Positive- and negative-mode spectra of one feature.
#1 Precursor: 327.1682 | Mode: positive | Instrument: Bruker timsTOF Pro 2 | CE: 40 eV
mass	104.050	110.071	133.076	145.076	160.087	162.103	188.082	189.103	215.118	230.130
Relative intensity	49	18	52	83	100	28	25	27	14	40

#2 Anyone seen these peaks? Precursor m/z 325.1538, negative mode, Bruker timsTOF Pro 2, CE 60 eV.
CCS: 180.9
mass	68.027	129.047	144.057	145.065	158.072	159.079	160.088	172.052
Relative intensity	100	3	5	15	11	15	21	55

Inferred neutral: 326.1609 from 327.1682 as [M+H]+, 326.1611 from 325.1538 as [M-H]-
Q: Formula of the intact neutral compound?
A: C15H18N8O
Q: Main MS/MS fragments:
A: from the [M-H]- precursor, 158.072 C9H8N3-, 145.065 C10H9O-, 144.057 C8H6N3-, 68.027 C2H2N3-
Q: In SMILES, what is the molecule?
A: Cc1ccc(NC(=O)CCCn2cncn2)cc1-n1nnnc1C
